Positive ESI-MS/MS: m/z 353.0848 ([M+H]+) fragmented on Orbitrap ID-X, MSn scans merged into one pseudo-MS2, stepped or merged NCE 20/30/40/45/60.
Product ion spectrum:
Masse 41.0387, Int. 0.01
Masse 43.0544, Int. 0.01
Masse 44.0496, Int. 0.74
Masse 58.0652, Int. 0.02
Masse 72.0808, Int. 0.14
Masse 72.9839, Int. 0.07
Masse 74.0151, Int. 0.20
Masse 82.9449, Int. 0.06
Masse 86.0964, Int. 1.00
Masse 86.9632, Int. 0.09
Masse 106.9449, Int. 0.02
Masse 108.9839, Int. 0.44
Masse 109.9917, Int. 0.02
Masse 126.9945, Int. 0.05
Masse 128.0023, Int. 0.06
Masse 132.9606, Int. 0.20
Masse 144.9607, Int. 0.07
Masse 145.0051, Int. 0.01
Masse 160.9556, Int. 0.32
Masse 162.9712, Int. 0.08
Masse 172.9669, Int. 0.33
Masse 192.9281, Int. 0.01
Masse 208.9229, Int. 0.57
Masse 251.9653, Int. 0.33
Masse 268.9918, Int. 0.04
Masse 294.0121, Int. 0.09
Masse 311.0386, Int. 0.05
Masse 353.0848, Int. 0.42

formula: C14H22Cl2N2O2S
smiles: CC(C)NCCN(C(C)C)S(=O)(=O)c1ccc(Cl)cc1Cl
